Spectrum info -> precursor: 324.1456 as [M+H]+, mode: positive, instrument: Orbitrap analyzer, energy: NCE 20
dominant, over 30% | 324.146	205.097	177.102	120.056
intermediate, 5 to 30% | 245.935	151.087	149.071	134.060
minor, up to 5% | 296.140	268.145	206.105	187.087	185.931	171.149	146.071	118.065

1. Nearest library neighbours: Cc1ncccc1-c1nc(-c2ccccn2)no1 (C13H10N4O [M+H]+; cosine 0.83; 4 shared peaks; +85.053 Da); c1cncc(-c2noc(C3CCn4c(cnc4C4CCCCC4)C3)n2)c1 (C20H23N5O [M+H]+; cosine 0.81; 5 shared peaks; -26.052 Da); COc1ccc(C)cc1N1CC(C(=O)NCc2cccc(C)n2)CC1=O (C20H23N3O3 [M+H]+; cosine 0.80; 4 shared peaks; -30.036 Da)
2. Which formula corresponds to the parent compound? C17H17N5O2
3. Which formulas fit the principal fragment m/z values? 205.097 C11H13N2O2+; 177.102 C10H13N2O+; 120.056 C6H6N3+
4. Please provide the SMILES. COc1cccc(C=NNC(=O)C(C)n2nnc3ccccc32)c1
